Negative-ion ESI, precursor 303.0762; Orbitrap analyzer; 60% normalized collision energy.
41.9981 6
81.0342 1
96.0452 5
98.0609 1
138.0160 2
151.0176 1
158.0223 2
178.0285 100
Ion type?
[M-H]-
Formula:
C13H12F4N2O2
Major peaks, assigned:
178.0285 C7H4F4N-, 96.0452 C5H6NO-, 41.9981 CNO-
Which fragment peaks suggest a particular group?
41.9981 = cyanate
What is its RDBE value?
7
Compound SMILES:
O=C1CCCC(C(=O)Nc2ccc(F)c(C(F)(F)F)c2)N1
